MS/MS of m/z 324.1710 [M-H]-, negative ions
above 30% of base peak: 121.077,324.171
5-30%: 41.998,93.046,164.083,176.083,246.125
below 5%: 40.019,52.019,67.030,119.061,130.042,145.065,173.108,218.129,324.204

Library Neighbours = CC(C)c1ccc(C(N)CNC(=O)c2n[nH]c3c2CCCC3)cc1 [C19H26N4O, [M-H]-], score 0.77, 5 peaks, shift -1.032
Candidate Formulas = C14H24ClN7 (+0.3 ppm), C19H23N3O2 (-2.3 ppm), C12H20FN9O (+2.4 ppm); 13 CHNOPSFCl formulas within 5 ppm
Formula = C19H23N3O2
Precursor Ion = C19H22N3O2-
Fragments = 246.125 C13H16N3O2-, 121.077 C7H9N2-, 93.046 C5H5N2-
Diagnostic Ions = 41.998 = cyanate
Smiles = O=C(NCC1(C(O)c2ccccc2)CC1)c1n[nH]c2c1CCCC2
Instrument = Orbitrap ID-X, MSn scans merged into one pseudo-MS2
Collision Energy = merged NCE 20/40/45/60
